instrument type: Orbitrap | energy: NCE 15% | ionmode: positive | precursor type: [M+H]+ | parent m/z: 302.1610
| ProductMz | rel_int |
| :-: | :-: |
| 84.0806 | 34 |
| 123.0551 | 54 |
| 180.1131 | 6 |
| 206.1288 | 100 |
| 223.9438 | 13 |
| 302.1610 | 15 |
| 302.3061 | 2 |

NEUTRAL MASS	301.1539
PRECURSOR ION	C15H20N5O2+
FRAGMENTS	206.1288 C11H16N3O+; 180.1131 C9H14N3O+; 123.0551 C6H7N2O+; 84.0806 C5H10N+
DIAGNOSTIC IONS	84.0806 = tetrahydropyridinium (piperidine type)
FORMULA	C15H19N5O2
RDBE	9
GROUPS	amide, piperidine, pyrazole
SMILES	Cc1n[nH]c(C)c1C(=O)N1CCCC(Oc2cnccn2)C1
